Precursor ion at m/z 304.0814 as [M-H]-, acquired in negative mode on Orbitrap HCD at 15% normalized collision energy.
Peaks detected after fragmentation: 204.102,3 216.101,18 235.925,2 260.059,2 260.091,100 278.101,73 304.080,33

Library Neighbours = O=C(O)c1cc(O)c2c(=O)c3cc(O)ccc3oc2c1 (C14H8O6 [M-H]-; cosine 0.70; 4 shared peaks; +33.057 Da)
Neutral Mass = 305.0899
Formula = C15H15NO6
Class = Carboxylic acids and derivatives / Amino acids, peptides, and analogues
Smiles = C(C)(C)CC(C(=O)O)N1C(=O)c2ccc(C(=O)O)cc2C1=O
